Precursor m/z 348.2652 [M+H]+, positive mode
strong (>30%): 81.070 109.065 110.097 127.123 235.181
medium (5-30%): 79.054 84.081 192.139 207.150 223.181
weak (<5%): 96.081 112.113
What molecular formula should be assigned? C20H33N3O2. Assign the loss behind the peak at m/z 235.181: C6H11NO. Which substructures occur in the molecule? amide; tertiary amine; piperidine. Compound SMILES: CN(CC1CC1)C(=O)CN1CCC(CNC(=O)C2CC23CCC3)CC1. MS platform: Bruker timsTOF Pro 2. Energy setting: 40 eV. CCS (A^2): 196.1.
